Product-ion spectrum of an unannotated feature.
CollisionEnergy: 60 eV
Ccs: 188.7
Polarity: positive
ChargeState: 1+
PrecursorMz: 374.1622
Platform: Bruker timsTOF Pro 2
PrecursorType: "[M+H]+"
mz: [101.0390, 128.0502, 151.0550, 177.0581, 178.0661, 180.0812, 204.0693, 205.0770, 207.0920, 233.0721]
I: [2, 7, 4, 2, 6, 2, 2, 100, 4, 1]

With [M+H]+ as the ion type, we get M = 374.1622 - 1.0073 = 373.1549.
Tolerance 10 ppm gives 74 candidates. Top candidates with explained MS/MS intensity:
C18H20FN5O3 -0.3 ppm, 96%
C19H24N3O3P -1.6 ppm, 94%
C12H21FN9O2P +2.5 ppm, 93%
C21H19N5O2 +2.8 ppm, 95%
C16H20ClN9 +5.1 ppm, 95%
NOTE: C21H19N5O2 and C18H20FN5O3 tie on coverage -> reporting C21H19N5O2 (+2.8 ppm, RDBE 15)
The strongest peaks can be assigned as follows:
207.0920 C14H11N2+, loss of C7H9N3O2
205.0770 C14H9N2+, loss of C7H11N3O2
128.0502 C9H6N+, loss of C12H14N4O2
Conclusion: 7-[2-(pyridin-3-yl)quinoline-4-carbonyl]-octahydroimidazo[1,5-a]pyrazin-3-one, C21H19N5O2, O=C(c1cc(-c2cccnc2)nc2ccccc12)N1CCN2C(=O)NCC2C1.
